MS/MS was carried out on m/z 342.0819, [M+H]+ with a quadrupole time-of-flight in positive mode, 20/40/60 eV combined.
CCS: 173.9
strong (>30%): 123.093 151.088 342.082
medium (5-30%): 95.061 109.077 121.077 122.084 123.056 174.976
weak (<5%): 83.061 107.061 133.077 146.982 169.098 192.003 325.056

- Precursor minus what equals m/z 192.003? C8H10N2O
- Formula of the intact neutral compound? C15H14ClF2N3O2
- Sum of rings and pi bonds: 9
- Structure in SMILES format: Cc1c[nH]c(C2(NC(=O)c3cc(F)c(F)cc3Cl)CCOC2)n1
